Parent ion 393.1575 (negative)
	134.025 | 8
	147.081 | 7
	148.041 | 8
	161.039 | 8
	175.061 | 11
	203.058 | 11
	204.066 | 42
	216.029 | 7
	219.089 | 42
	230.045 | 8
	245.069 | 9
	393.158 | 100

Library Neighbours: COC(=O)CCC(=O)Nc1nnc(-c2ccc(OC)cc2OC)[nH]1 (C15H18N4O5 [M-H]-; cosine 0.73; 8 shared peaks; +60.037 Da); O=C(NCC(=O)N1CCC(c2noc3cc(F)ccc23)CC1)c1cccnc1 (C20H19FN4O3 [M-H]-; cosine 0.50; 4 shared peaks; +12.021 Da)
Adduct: [M-H]-
Candidate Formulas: C21H22N4O4 (+1.7 ppm), C12H28ClFN4O7 (+4.4 ppm), C20H25F2N2O2P (+6.6 ppm); 121 CHNOPSFCl formulas within 10 ppm
Formula: C21H22N4O4
Fragments: 245.069 C11H9N4O3-; 219.089 C10H11N4O2-; 203.058 C9H7N4O2-; 175.061 C8H7N4O-; 147.081 C10H11O-
Smiles: COc1ccc(-c2nnc(NC(=O)C3Cc4cc(C)c(C)cc4O3)[nH]2)c(OC)c1
Instrument: Bruker timsTOF Pro 2
Collision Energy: 20/40/60 eV combined
Ccs: 210.9
